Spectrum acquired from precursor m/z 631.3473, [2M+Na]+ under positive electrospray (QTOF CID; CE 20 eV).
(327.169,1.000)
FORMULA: C17H24N2O3
